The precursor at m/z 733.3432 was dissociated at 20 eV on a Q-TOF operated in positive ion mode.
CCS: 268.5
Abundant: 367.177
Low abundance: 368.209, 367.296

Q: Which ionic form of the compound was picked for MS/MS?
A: [2M+H]+
Q: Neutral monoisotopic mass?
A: 366.1692
Q: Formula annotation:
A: C20H22N4O3
Q: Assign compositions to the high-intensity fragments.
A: 367.177 C20H23N4O3+
